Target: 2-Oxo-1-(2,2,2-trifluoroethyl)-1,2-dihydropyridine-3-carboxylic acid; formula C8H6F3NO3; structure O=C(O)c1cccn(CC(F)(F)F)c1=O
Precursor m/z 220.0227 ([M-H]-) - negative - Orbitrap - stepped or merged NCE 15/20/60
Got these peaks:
65.0028 Th, 0.06
68.9953 Th, 0.27 CF3-
74.0031 Th, 0.07 C5N-
88.0188 Th, 0.16 C6H2N-
89.0028 Th, 0.07 C6HO-
116.0138 Th, 0.04 C7H2NO-
134.0240 Th, 0.05 C7H4NO2-
136.0200 Th, 0.39 C7H3FNO-
154.0306 Th, 0.08 C7H5FNO2-
156.0262 Th, 0.40 C7H4F2NO-
176.0324 Th, 1.00 C7H5F3NO-
220.0223 Th, 0.04 C8H5F3NO3-
